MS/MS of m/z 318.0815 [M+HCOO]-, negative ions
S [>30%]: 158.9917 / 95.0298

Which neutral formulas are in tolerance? C12H16FNO3S (-0.7 ppm), C9H14F3NO5 (+3.3 ppm), C12H19NO2S2 (-8.9 ppm); 28 CHNOPSFCl formulas within 10 ppm
Formula: C12H16FNO3S
Annotated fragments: 158.9917 C6H4FO2S-; 95.0298 C6H4F-
What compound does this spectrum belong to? 3-(4-fluorobenzenesulfonyl)-N-propylpropanamide
SMILES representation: CCCNC(=O)CCS(=O)(=O)c1ccc(F)cc1
Instrument: Bruker timsTOF Pro 2
Collision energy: 40 eV
Collision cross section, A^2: 166.9
